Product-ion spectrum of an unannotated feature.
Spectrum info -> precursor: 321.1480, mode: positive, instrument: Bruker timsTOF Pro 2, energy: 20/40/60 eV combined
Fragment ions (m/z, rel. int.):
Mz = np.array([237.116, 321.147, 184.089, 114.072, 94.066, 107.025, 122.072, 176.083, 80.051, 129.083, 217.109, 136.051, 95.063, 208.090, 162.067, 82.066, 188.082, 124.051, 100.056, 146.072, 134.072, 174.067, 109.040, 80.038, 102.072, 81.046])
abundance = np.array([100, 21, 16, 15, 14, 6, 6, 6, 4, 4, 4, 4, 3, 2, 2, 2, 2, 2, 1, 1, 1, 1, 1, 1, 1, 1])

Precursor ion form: [M+H]+
Elemental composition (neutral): C14H17FN6O2
Assigned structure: Cc1nc(CN2CC(F)CC2CNC(=O)c2ccnnc2)no1
